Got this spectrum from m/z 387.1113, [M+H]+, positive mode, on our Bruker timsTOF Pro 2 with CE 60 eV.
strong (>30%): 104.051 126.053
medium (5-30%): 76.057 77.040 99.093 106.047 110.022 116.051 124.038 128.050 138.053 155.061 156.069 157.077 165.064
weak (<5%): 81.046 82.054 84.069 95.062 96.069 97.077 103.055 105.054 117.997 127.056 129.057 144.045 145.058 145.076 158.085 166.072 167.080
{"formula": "C16H17F3N4O2S", "smiles": "O=S(=O)(c1cnc(-c2ccccc2)nc1)N1CCN(CC(F)(F)F)CC1", "name": "2-phenyl-5-{[4-(2,2,2-trifluoroethyl)piperazin-1-yl]sulfonyl}pyrimidine"}
